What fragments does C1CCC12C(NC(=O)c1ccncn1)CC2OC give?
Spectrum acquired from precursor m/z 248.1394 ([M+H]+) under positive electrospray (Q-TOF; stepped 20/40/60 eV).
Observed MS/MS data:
Abundant, 30-100%: 122.0718 95.0610
Less abundant, 5-30%: 248.1396 150.0674 93.0705 91.0546 77.0394 68.0503
Low abundance, 0-5%: 198.1033 140.1078 125.0966 81.0463 80.0377 79.0305
